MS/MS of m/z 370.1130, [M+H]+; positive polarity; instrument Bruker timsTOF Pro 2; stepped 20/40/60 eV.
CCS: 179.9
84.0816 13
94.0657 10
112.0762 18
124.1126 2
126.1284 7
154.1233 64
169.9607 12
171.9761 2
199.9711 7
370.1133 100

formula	C16H24BrN3O2
smiles	COc1ncc(Br)cc1CNC(=O)C1CCN(C(C)C)CC1
name	N-[(5-bromo-2-methoxypyridin-3-yl)methyl]-1-(propan-2-yl)piperidine-4-carboxamide
